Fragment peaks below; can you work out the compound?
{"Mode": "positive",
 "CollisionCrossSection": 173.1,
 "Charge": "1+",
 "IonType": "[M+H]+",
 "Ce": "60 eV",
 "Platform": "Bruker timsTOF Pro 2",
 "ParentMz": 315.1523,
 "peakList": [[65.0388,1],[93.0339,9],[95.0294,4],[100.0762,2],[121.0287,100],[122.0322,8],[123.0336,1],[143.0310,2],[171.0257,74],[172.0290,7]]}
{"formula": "C15H20F2N2O3", "groups": "amide; tertiary amine; benzene ring; morpholine", "smiles": "O=C(NCCCN1CCOCC1)c1ccc(OC(F)F)cc1"}
